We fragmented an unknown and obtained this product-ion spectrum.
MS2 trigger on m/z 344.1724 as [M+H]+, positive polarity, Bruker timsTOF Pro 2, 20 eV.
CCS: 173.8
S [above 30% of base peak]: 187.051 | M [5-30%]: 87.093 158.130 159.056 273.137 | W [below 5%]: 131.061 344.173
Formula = C17H21N5O3
Smiles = CCNC(=O)N1CCN(C(=O)Cn2c(=O)cnc3ccccc32)CC1
